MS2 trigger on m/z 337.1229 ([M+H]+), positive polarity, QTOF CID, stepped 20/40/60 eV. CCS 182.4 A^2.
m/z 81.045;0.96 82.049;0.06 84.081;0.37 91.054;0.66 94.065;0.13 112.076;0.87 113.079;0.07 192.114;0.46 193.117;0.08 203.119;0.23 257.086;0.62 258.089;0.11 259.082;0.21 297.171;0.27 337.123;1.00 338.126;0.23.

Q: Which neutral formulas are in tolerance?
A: C16H18ClFN4O (+0.9 ppm), C24H16O2 (+1.8 ppm), C16H26ClFS2 (+2.3 ppm), C9H15ClF2N10 (+5.5 ppm), C10H20ClF3N4O3 (-5.9 ppm); 77 CHNOPSFCl formulas within 10 ppm
Q: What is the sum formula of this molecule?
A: C16H18ClFN4O
Q: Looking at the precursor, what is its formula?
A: C16H19ClFN4O+
Q: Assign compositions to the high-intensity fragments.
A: 257.086 C12H15ClFN2O+, 203.119 C12H15N2O+, 192.114 C10H14N3O+, 112.076 C6H10NO+, 94.065 C6H8N+, 84.081 C5H10N+, 81.045 C4H5N2+
Q: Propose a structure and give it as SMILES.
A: C1CN(Cc2c[nH]cn2)CCC1C(=O)Nc1ccc(F)c(Cl)c1
